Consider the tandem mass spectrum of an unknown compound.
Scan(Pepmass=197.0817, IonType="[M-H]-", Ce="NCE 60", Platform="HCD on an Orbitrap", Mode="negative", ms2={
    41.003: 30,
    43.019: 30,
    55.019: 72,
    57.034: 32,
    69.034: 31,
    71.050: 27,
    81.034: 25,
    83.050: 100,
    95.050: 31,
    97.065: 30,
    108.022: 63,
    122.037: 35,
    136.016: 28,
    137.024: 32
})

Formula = C10H14O4
Smiles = CC1=C(CCCCC(=O)O)COC1=O
